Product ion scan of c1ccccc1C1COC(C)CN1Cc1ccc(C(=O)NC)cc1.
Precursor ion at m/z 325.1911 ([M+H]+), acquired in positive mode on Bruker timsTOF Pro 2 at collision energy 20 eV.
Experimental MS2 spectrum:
> 30 %: 325.1915 / 148.0763 / 205.1342 | 5–30 %: 176.1078 / 120.0819 | ≤ 5 %: 174.0918 / 268.1339
CCS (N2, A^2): 184.4
